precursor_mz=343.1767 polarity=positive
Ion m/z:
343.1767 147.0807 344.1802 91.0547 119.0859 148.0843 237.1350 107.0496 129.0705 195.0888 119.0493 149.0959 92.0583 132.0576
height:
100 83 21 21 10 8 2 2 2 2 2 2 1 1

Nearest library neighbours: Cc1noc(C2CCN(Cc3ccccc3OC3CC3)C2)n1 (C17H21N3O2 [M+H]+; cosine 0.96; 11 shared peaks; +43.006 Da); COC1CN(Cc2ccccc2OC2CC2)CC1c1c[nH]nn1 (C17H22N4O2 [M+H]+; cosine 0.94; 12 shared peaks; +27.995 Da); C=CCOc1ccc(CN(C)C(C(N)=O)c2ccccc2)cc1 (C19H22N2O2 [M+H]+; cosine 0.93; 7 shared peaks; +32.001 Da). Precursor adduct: [M+H]+. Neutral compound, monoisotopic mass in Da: 342.1692. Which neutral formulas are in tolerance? C18H22N4O3 (+0.7 ppm), C11H27FN6OS2 (+6.6 ppm), C14H28ClFN2O4 (-8.0 ppm), C15H26N4O3S (-9.2 ppm); 49 CHNOPSFCl formulas within 10 ppm. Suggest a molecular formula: C18H22N4O3. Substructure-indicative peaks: 91.0547 = benzyl/tropylium. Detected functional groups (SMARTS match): tertiary amine, benzene ring, pyrrolidine. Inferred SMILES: Nc1nnc(C23COCC2CN(Cc2ccccc2OC2CC2)C3)o1. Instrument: Bruker timsTOF Pro 2. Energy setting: 20 eV. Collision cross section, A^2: 179.5.
